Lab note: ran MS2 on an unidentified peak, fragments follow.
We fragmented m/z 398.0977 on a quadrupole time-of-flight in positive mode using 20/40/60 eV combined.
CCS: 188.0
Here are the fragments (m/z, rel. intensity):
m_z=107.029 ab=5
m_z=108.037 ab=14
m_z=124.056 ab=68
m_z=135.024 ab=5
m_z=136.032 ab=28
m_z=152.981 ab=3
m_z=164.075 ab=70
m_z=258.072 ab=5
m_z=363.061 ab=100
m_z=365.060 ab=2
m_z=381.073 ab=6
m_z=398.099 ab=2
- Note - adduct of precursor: [M+NH4]+
- Elemental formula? C17H14F2N2O4S
- Candidate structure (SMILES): Cc1c(F)cc(C(=O)O)cc1S(=O)(=O)N(CCC#N)c1ccc(F)cc1
